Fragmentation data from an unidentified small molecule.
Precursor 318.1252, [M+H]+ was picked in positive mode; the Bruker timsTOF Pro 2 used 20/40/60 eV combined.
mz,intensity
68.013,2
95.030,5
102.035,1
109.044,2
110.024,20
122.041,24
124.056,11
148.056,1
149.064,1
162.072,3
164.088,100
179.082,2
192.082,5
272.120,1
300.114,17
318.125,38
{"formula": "C16H16FN3O3", "smiles": "Cc1ocnc1C(=O)NC1CCCN(c2ccccc2F)C1=O"}
